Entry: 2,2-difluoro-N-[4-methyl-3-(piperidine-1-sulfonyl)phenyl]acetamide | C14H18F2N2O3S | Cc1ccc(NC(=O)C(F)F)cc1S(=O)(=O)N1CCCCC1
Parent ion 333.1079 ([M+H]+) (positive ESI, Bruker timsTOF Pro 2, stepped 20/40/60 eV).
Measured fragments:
strong (>30%): 84.0811 [C5H10N+] 333.1086 [C14H19F2N2O3S+]
medium (5-30%): 106.0655 [C7H8N+] 107.0495 184.0575 [C9H8F2NO+]
weak (<5%): 77.0387 [C6H5+] 79.0546 212.0638
